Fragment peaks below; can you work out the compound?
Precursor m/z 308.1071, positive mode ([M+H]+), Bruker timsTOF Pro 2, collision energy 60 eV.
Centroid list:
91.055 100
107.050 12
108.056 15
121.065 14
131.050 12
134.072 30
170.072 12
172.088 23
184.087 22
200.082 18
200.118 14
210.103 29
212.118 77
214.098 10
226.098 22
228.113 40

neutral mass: 307.0991
fragments: 228.113 C13H14N3O+; 226.098 C13H12N3O+; 212.118 C13H14N3+; 210.103 C13H12N3+; 184.087 C11H10N3+; 172.088 C10H10N3+; 134.072 C7H8N3+; 91.055 C7H7+
formula: C14H17N3O3S
smiles: COc1ccccc1Cc1nnc2n1CCS(=O)(=O)CC2
name: 3-[(2-methoxyphenyl)methyl]-5H,6H,8H,9H-7lambda6-[1,2,4]triazolo[4,3-d][1,4]thiazepine-7,7-dione
